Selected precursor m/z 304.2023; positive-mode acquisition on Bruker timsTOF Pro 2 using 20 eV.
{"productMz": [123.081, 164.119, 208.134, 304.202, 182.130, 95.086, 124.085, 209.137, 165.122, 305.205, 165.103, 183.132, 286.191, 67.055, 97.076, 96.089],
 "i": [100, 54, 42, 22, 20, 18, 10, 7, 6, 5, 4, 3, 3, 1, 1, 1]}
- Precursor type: [M+H]+
- Deduce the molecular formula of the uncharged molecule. C17H25N3O2
- Annotated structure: Cc1c(C2OCCC2NC(=O)C2=CCCCCC2)cnn1C
